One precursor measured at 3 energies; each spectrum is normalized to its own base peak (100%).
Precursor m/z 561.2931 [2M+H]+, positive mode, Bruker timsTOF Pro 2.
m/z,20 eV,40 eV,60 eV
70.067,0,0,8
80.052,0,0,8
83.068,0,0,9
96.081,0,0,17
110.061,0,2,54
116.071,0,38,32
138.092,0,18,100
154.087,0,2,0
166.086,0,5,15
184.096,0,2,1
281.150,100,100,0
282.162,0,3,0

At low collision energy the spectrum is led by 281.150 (C14H21N2O4+); at high energy, 138.092 (C8H12NO+) takes over.
Can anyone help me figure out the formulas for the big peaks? 281.150 C14H21N2O4+; 166.086 C9H12NO2+; 138.092 C8H12NO+; 116.071 C5H10NO2+; 110.061 C6H8NO+; 96.081 C6H10N+. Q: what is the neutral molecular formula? C14H20N2O4. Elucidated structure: Cc1noc(C)c1CC(C)C(=O)N(CC(=O)O)C1CC1. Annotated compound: 2-{N-cyclopropyl-2-[(3,5-dimethyl-1,2-oxazol-4-yl)methyl]propanamido}acetic acid.
